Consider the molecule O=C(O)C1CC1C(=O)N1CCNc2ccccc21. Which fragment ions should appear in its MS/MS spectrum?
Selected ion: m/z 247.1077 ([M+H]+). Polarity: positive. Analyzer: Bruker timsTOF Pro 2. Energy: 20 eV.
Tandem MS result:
# +++ (30-100%)
113.025 135.092
# ++ (5-30%)
134.084 201.103 229.098 247.110
# + (0-5%)
85.029 136.101
